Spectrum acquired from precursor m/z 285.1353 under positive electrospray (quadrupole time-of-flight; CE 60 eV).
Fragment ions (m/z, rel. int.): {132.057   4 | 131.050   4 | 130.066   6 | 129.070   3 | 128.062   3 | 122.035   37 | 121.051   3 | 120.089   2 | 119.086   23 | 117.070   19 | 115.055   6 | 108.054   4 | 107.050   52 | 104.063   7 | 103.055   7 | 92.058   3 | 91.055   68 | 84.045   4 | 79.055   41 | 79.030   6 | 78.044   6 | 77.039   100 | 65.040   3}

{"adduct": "[M+H]+", "formula": "C15H16N4O2", "fragments": "122.035 C5H4N3O+, 107.050 C7H7O+, 91.055 C7H7+, 79.055 C6H7+, 77.039 C6H5+", "smiles": "CC1COc2ccccc2CN1C(=O)Nc1cccnn1"}
